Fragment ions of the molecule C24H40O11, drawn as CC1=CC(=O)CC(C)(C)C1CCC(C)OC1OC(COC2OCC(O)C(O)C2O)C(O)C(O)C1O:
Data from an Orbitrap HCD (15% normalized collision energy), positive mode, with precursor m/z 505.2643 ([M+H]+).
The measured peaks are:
[373.2229 19 | 211.1698 100 | 193.1592 21 | 175.1487 4 | 135.1171 4 | 119.0858 3]
